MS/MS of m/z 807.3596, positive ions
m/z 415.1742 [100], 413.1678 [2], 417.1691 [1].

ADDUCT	[2M+Na]+
FORMULA	C22H24N4O3
INSTRUMENT	Bruker timsTOF Pro 2
COLLISION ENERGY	40 eV
CCS	271.3
